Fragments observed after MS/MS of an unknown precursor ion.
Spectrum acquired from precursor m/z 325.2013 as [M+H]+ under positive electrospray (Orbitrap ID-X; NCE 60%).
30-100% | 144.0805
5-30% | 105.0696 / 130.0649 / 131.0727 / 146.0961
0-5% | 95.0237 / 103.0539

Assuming [M+H]+, what neutral mass results? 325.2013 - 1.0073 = 324.1940 Da.
Formula: C19H24N4O, -3.0 ppm, RDBE 10 (one of 12 candidates at 5 ppm).
Fragment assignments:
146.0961 C10H12N+, loss of C9H13N3O
144.0805 C10H10N+, loss of C9H15N3O
131.0727 C9H9N+, loss of C10H16N3O
130.0649 C9H8N+, loss of C10H17N3O
105.0696 C8H9+, loss of C11H16N4O
Structural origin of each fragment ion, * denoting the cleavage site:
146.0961 *C1CN(C)Cc2ccccc21
144.0805 *C1CN(C)Cc2ccccc21
131.0727 *C1CN(*)Cc2ccccc21
130.0649 *C1CN(*)Cc2ccccc21
In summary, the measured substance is CN1Cc2ccccc2C(NC(=O)c2ccnn2C2CCCC2)C1, of composition C19H24N4O.
